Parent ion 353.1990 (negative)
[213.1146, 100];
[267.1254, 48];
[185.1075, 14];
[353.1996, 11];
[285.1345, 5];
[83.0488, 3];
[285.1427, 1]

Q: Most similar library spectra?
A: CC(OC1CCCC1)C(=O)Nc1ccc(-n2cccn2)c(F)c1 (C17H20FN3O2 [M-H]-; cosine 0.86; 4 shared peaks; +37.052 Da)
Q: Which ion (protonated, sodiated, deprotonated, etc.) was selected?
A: [M-H]-
Q: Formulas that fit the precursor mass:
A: C20H26N4O2 (+2.0 ppm), C10H24F2N10O2 (+3.1 ppm), C17H30ClF3N2 (+3.7 ppm), C12H30N6O4S (+3.8 ppm); 39 CHNOPSFCl formulas within 10 ppm
Q: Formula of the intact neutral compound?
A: C20H26N4O2
Q: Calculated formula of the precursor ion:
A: C20H25N4O2-
Q: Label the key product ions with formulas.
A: 285.1345 C15H17N4O2-; 267.1254 C15H15N4O-; 213.1146 C12H13N4-
Q: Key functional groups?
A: amide; benzene ring
Q: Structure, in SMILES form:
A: C(C)(OC1CCCC1)C(=O)Nc1ccc(-c2nnc3n2CCCC3)cc1
Q: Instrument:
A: Bruker timsTOF Pro 2
Q: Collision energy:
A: 40 eV
Q: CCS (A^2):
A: 203.5
